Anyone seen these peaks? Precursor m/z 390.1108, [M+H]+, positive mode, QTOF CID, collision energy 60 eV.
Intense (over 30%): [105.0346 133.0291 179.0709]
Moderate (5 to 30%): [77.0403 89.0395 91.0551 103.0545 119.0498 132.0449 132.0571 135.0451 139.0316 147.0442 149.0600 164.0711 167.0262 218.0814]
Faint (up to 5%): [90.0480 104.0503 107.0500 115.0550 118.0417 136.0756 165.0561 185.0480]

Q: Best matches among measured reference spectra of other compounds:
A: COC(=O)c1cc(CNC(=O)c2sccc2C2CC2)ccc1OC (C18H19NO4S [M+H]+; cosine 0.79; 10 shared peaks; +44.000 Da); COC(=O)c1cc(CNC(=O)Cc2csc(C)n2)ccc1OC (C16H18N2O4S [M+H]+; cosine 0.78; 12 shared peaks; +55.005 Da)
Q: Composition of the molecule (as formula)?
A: C20H20ClNO5
Q: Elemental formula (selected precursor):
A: C20H21ClNO5+
Q: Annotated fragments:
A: 179.0709 C10H11O3+, 133.0291 C8H5O2+, 105.0346 C7H5O+
Q: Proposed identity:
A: methyl 5-{[(6-chloro-3,4-dihydro-2H-1-benzopyran-3-yl)formamido]methyl}-2-methoxybenzoate
Q: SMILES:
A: COC(=O)c1cc(CNC(=O)C2COc3ccc(Cl)cc3C2)ccc1OC
